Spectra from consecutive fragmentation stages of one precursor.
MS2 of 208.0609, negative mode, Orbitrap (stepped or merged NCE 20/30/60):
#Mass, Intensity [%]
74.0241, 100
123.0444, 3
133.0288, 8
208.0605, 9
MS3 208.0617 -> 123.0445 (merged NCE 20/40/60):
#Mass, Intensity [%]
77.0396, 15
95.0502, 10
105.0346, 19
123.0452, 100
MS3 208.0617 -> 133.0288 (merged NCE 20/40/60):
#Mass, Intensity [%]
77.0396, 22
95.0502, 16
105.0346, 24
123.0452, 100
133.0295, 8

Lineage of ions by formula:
C10H10NO4- -(C2H5NO2)-> C8H5O2-
{"adduct": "[M-H]-", "formula": "C10H11NO4", "class": "Organic acids and derivatives / Carboxylic acids and derivatives", "smiles": "O=C(O)CNC(=O)Cc1ccc(O)cc1", "name": "4-Hydroxyphenylacetylglycine"}
